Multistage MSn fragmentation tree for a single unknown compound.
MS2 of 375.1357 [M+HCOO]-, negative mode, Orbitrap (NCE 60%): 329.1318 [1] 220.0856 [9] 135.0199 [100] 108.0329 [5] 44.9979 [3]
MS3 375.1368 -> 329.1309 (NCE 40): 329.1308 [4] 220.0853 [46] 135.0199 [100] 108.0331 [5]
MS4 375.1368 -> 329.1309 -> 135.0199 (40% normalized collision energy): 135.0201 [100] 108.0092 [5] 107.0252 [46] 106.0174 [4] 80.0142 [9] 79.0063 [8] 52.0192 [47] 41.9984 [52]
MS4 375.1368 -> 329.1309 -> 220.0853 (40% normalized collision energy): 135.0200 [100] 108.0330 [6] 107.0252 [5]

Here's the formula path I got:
C19H20FN2O5- -(CH2O2)-> C18H18FN2O3- -(C12H15FO)-> C6H3N2O2-
C19H20FN2O5- -(CH2O2)-> C18H18FN2O3- -(C7H6F)-> C11H12N2O3-
{"formula": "C18H19FN2O3", "smiles": "O=C(Nc1ccc(=O)n(Cc2cccc(F)c2)c1)C1CCCOC1"}
